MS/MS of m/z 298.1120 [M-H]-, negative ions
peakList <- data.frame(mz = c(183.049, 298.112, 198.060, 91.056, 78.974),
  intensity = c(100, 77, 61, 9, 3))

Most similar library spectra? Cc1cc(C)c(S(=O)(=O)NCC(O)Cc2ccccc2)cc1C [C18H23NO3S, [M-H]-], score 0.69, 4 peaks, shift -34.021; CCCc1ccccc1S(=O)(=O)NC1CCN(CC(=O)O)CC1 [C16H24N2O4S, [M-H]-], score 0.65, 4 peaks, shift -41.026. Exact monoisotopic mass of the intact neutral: 299.1191. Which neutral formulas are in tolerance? C14H21NO4S (+0.5 ppm), C12H24ClFNO2P (-8.2 ppm), C12H20F3NO2S (+8.7 ppm); 29 CHNOPSFCl formulas within 10 ppm. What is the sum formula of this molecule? C14H21NO4S. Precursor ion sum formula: C14H20NO4S-. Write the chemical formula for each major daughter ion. 198.060 C9H12NO2S-; 183.049 C9H11O2S-; 91.056 C7H7-; 78.974 HNO2S-. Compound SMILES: CCCc1ccccc1S(=O)(=O)NC(C(=O)O)C(C)C. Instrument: Bruker timsTOF Pro 2. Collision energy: 20/40/60 eV combined. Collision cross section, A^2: 167.8.
